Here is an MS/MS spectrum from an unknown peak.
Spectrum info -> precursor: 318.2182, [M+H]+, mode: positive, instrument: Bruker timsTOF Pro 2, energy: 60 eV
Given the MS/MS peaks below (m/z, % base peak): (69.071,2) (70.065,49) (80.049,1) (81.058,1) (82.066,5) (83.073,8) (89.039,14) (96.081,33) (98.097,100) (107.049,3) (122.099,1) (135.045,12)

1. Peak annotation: 135.045 C8H7O2+, 107.049 C7H7O+, 98.097 C6H12N+, 96.081 C6H10N+, 89.039 C7H5+, 83.073 C5H9N+, 82.066 C5H8N+, 70.065 C4H8N+
2. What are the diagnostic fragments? 70.065 = pyrrolinium (proline/pyrrolidine immonium)
3. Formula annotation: C18H27N3O2
4. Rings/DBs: 7
5. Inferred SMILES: CN1CCC(N2CCC(NC(=O)c3cccc(CO)c3)C2)CC1
6. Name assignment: 3-(hydroxymethyl)-N-[1-(1-methylpiperidin-4-yl)pyrrolidin-3-yl]benzamide
